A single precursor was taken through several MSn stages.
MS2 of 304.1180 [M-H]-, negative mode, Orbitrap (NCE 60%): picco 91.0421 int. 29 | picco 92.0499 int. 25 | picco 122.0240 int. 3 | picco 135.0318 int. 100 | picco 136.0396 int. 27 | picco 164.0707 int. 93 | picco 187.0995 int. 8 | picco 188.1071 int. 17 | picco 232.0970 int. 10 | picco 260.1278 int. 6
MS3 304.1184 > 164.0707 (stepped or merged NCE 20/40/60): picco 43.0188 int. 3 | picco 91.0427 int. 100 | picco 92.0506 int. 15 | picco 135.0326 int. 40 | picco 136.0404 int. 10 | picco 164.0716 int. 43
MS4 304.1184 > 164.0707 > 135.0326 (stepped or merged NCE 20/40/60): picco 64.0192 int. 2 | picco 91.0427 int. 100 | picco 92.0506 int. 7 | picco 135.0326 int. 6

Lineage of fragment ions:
C16H18NO5- -(C7H8O3)-> C9H10NO2- -(C2H5)-> C7H5NO2-
{"formula": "C16H19NO5", "smiles": "CCOC(=O)c1ccc(NC(=O)C2CCC(C(=O)O)C2)cc1"}
